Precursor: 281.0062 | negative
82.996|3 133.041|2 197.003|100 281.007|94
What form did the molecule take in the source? [M-H]-. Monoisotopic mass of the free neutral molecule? 282.0133. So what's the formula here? C11H10N2O3S2. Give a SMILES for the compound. NS(=O)(=O)c1ccc(NC(=O)c2cccs2)cc1. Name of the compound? N-(4-sulfamoylphenyl)thiophene-2-carboxamide. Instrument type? Bruker timsTOF Pro 2. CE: 20 eV. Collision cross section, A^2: 161.3.
